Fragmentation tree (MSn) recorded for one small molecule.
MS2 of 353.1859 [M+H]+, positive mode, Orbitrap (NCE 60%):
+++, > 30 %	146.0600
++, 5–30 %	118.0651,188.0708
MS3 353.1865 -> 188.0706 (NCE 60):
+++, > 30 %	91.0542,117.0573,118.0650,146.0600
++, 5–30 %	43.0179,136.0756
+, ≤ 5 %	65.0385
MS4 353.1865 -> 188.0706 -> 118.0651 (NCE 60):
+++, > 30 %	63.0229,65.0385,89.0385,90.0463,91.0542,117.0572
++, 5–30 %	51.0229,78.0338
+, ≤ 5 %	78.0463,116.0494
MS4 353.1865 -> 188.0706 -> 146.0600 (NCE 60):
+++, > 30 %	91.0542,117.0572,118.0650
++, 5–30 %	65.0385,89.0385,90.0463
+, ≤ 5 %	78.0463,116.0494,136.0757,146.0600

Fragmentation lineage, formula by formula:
C21H25N2O3+ -(C10H15NO)-> C11H10NO2+ -(C3H2O2)-> C8H8N+
C21H25N2O3+ -(C10H15NO)-> C11H10NO2+ -(C2H2O)-> C9H8NO+
formula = C21H24N2O3
smiles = CC(=O)N1CCc2cc(C(=O)NCC(O)c3cc(C)cc(C)c3)ccc21
